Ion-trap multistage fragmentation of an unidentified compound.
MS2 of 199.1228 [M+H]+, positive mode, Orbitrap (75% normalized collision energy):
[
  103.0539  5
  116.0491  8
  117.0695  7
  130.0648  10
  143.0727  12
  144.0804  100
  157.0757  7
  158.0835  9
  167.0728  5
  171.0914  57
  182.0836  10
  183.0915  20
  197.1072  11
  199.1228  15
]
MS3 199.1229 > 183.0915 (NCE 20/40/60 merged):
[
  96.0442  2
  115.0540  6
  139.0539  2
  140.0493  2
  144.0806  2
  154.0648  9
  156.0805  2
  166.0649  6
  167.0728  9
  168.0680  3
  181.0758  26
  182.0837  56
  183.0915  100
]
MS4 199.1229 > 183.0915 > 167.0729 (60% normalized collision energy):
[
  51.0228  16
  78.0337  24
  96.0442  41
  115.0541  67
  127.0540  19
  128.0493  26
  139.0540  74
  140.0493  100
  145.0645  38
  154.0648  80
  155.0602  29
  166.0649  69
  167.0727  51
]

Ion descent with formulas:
C13H15N2+ -(CH4)-> C12H11N2+ -(H2N)-> C12H9N+
Formula: C13H14N2
Name: Tacrine
Smiles: Nc1c2c(nc3ccccc13)CCCC2
